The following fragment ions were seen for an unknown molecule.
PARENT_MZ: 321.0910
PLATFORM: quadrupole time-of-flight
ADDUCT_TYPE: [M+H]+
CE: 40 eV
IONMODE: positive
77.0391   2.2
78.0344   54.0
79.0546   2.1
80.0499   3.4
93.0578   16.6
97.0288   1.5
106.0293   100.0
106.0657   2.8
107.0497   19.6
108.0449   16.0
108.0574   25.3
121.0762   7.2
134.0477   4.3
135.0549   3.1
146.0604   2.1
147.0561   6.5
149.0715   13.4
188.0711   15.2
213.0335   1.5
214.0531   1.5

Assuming [M+H]+, subtracting the adduct gives 321.0910 - 1.0073 = 320.0837 Da for the neutral.
78 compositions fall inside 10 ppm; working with C15H16N2O4S (+2.0 ppm; RDBE 9).
Going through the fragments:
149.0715 C8H9N2O+, loss of C7H8O3S
108.0574 C7H8O+, loss of C8H9N2O3S
108.0449 C6H6NO+, loss of C9H11NO3S
107.0497 C7H7O+, loss of C8H10N2O3S
106.0293 C6H4NO+, loss of C9H13NO3S
93.0578 C6H7N+, loss of C9H10NO4S
78.0344 C5H4N+, loss of C10H13NO4S
Result: 3-(5-methylfuran-2-yl)-4-(pyridine-3-carbonyl)-1lambda6-thiomorpholine-1,1-dione | C15H16N2O4S | Cc1ccc(C2CS(=O)(=O)CCN2C(=O)c2cccnc2)o1
